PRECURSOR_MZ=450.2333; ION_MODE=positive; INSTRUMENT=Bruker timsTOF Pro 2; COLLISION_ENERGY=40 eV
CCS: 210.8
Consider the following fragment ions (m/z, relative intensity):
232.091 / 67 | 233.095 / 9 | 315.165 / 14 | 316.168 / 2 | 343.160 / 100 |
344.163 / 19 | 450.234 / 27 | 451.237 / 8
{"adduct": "[M+H]+", "formula": "C25H31N5OS", "smiles": "Nc1nc(CN2CCC(C(=O)NCc3ccccc3)CC2)nc2sc3c(c12)CCCCC3"}
